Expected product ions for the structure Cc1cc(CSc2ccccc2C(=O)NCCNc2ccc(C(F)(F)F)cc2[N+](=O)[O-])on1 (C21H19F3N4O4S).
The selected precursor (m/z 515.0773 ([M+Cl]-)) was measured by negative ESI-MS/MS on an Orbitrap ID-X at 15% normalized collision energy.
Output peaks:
strong (>30%): 479.0993 [C21H18F3N4O4S-]
medium (5-30%): 189.0276 [C7H4F3N2O-] 201.0275 382.0467 515.0765
weak (<5%): 248.0643
